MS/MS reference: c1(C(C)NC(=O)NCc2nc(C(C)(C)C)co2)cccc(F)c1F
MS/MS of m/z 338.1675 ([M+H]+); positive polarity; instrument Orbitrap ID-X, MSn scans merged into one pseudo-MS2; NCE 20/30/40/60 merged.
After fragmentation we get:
mz,intensity,formula
338.167,2,C17H22F2N3O2+
181.097,13,C9H13N2O2+
155.118,100,C8H15N2O+
141.051,21,C8H7F2+
138.091,85,C8H12NO+
129.045,5,
126.091,10,C7H12NO+
121.045,4,C8H6F+
119.049,4,C8H7O+
111.068,2,C6H9NO+
110.096,42,C7H12N+
101.038,2,C8H5+
91.054,4,C7H7+
75.023,7,C6H3+
70.029,4,C3H4NO+
57.070,49,C4H9+
55.054,4,C4H7+
54.034,41,C3H4N+
42.034,3,C2H4N+
41.039,8,C3H5+
